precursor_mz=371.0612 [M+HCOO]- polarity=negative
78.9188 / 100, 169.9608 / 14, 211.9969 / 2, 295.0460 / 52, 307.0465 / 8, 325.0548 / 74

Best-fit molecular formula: C14H19BrN2O2
Annotate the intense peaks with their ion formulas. 325.0548 C14H18BrN2O2-, 307.0465 C14H16BrN2O-, 295.0460 C13H16BrN2O-, 169.9608 C6H5BrN-, 78.9188 Br-
Write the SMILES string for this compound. CC1OCCC1C(=O)NCCNc1cccc(Br)c1
Title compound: N-{2-[(3-bromophenyl)amino]ethyl}-2-methyloxolane-3-carboxamide
Instrument: Bruker timsTOF Pro 2
Energy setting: 40 eV
Collision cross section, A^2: 179.8
